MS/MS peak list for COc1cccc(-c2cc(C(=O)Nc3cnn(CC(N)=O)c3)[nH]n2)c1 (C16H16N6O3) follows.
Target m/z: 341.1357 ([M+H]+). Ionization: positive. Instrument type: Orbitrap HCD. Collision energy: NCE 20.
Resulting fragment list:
141.0770 (18, C5H9N4O+), 201.0662 (3, C11H9N2O2+), 219.0764 (100), 296.1143 (16, C15H14N5O2+), 341.1353 (23, C16H17N6O3+)
